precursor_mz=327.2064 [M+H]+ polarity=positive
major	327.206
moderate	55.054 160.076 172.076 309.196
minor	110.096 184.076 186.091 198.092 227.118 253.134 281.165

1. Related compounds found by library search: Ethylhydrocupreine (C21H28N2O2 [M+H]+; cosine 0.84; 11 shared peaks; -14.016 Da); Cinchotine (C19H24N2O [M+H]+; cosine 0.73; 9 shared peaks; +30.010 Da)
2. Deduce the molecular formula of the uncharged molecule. C20H26N2O2
3. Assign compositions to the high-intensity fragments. 309.196 C20H25N2O+; 186.091 C12H12NO+; 172.076 C11H10NO+; 160.076 C10H10NO+; 55.054 C4H7+
4. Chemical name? Hydroquinine
5. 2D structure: CCC1CN2CCC1CC2C(O)c1ccnc2ccc(OC)cc12
6. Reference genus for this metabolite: Cinchona
7. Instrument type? Orbitrap ID-X
8. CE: merged NCE 20/45/60
